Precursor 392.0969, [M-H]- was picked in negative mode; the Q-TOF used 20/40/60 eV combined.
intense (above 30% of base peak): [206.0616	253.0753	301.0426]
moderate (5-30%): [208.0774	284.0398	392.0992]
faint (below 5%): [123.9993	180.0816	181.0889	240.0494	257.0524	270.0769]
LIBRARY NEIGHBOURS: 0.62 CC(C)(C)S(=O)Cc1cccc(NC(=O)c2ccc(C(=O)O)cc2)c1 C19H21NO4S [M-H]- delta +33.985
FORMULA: C22H19NO4S
SMILES: O=C(O)c1cccc(C(=O)Nc2cccc(CS(=O)Cc3ccccc3)c2)c1
